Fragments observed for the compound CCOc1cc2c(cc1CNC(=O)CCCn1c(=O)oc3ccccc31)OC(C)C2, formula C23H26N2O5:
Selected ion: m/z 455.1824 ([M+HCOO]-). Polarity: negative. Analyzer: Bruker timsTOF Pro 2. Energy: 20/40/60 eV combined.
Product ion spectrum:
strong (>30%): 134.026 [C7H4NO2-]
medium (5-30%): 357.087 409.177 [C23H25N2O5-]
